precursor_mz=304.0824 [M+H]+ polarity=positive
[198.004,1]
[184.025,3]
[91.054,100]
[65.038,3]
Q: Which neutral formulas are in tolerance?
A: C16H17NOS2 (-0.1 ppm), C11H9F4N5O (+2.6 ppm), C9H14F4N3O2P (-2.8 ppm); 24 CHNOPSFCl formulas within 5 ppm
Q: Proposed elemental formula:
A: C16H17NOS2
Q: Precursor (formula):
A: C16H18NOS2+
Q: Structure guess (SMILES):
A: CSc1cc(C)n(Cc2ccccc2)c(=S)c1C(C)=O
Q: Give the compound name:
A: 1-[1-benzyl-6-methyl-4-(methylsulfanyl)-2-thioxo-1,2-dihydro-3-pyridinyl]ethanone
Q: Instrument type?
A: Orbitrap ID-X
Q: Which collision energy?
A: NCE 60
